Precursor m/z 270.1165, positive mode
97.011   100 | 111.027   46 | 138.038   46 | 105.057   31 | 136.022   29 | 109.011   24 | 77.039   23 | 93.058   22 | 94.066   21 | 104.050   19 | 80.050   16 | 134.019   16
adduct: [M+H]+
formula: C13H19NO3S
fragments: 138.038 C7H8NS+, 136.022 C7H6NS+, 111.027 C6H7S+, 105.057 C7H7N+, 97.011 C5H5S+
smiles: c1cc(C2CN(CCCC(=O)O)CC(C)O2)cs1
instrument: Bruker timsTOF Pro 2
collision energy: 60 eV
ccs: 163.3
